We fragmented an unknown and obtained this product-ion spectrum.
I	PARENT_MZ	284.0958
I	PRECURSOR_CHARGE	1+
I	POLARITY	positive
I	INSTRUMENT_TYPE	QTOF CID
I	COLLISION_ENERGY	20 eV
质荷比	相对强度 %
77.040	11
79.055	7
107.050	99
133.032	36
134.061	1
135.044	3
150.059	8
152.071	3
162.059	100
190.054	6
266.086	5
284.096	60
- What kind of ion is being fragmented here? [M+H]+
- Empirical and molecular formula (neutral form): C13H17NO4S
- Output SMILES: O=C(COc1ccccc1)NC1CCS(=O)(=O)CC1
